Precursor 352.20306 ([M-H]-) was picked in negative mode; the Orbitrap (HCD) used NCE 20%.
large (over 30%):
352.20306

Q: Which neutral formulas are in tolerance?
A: C21H27N3O2 (0.0 ppm), C12H29FN7O2P (-0.3 ppm), C18H31ClF3N (+1.8 ppm); 14 CHNOPSFCl formulas within 5 ppm
Q: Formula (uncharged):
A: C21H27N3O2
Q: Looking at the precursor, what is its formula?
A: C21H26N3O2-
